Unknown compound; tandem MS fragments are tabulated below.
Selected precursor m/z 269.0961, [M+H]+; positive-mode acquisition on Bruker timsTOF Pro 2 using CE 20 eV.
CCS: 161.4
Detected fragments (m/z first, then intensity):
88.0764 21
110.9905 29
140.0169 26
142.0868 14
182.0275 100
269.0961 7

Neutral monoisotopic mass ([M+H]+): 269.0961 - 1.0073 = 268.0888 Da
We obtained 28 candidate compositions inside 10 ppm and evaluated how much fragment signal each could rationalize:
C10H10F2N6O +1.5 ppm, 53%
C12H16N2O3S +2.5 ppm, 89%
C7H11F3N6O2 -2.7 ppm, 7%
C9H14F2N2O5 +6.5 ppm, 7%
C8H16N2O8 -6.9 ppm, 7%
The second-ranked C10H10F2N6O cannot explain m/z 110.9905, whereas C12H16N2O3S assigns it as C5H3OS+.
C12H16N2O3S accounts for the largest share of fragment intensity and is selected (+2.5 ppm, RDBE 6).
Assigned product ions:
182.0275 C8H8NO2S+, loss of morpholine (C4H9NO)
142.0868 C7H12NO2+, loss of C5H5NOS
140.0169 C6H6NOS+, loss of C6H11NO2
110.9905 C5H3OS+, loss of C7H14N2O2
88.0764 C4H10NO+, loss of C8H7NO2S
Matched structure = N-[3-(morpholin-4-yl)-3-oxopropyl]thiophene-2-carboxamide, C12H16N2O3S, O=C(NCCC(=O)N1CCOCC1)c1cccs1
